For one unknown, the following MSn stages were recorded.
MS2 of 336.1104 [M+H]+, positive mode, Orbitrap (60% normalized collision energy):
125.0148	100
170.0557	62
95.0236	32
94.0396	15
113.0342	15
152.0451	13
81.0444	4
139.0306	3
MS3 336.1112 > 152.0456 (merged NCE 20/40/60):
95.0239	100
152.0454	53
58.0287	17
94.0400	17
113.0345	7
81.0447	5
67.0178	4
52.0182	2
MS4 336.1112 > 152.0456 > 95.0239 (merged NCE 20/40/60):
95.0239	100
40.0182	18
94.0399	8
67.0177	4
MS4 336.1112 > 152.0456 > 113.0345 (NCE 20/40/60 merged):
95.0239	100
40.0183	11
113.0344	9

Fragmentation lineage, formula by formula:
C16H19ClN3O3+ -(C10H13ClO)-> C6H6N3O2+ -(C2H3NO)-> C4H3N2O+
C16H19ClN3O3+ -(C10H13ClO)-> C6H6N3O2+ -(C2HN)-> C4H5N2O2+
Based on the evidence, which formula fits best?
C16H18ClN3O3
Assigned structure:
CC(C)(Cc1ccccc1Cl)NC(=O)Cn1ccc(C(=O)O)n1
